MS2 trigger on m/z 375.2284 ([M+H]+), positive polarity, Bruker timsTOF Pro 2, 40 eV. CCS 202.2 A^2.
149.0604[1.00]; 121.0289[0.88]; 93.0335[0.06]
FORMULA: C21H30N2O4
FRAGMENTS: 149.0604 C9H9O2+; 121.0289 C7H5O2+; 93.0335 C6H5O+
RDBE: 8
GROUPS: amide; benzene ring; piperidine
SMILES: CCOc1ccc(C(=O)N2CCC(NC(=O)C(C)OCC3CC3)CC2)cc1
